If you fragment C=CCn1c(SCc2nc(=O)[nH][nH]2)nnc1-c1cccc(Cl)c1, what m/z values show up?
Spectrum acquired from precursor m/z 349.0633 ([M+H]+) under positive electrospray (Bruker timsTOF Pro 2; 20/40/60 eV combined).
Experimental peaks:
"peak_mz","Intensity","ion"
"252.0364","999","C11H11ClN3S+"
"349.0637","554","C14H14ClN6OS+"
"98.0351","252","C3H4N3O+"
"212.0045","171","C8H7ClN3S+"
"138.0109","164",""
"210.9971","154",""
"236.0044","45","C10H7ClN3S+"
"138.0669","42",""
"224.0050","33","C9H7ClN3S+"
"137.0027","21",""
"154.0294","21",""
